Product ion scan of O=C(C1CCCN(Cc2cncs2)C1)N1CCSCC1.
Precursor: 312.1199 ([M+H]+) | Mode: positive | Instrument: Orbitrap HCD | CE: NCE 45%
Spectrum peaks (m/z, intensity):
1) (82.0651, 2)
2) (98.0058, 100)
3) (104.0528, 4)
4) (110.0601, 8)
5) (130.0321, 5)
6) (141.0481, 3)
7) (166.0323, 2)
8) (181.0795, 36)
9) (209.0746, 52)
10) (213.1059, 3)
11) (227.1216, 8)
12) (312.1203, 9)
